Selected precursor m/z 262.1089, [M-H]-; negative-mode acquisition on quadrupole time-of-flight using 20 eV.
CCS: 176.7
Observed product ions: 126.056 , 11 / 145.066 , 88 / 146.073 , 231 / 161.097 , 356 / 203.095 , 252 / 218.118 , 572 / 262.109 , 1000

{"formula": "C14H17NO4", "smiles": "COc1ccc(C2C(C(=O)O)CCC(=O)N2C)cc1"}
